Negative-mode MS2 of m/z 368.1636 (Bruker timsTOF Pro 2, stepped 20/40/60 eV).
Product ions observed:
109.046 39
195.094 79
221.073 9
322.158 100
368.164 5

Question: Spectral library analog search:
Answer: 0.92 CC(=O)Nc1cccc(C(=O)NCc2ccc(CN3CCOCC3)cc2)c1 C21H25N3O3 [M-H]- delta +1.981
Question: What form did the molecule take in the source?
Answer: [M+HCOO]-
Question: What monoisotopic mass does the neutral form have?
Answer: 323.1645
Question: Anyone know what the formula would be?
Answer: C16H22FN3O3
Question: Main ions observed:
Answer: 322.158 C16H21FN3O3-; 195.094 C10H12FN2O-; 109.046 C7H6F-
Question: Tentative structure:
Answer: O=C(Cc1ccc(F)cc1)NCCNC(=O)NCC1CCCO1
Question: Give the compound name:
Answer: 2-(4-fluorophenyl)-N-[2-({[(oxolan-2-yl)methyl]carbamoyl}amino)ethyl]acetamide
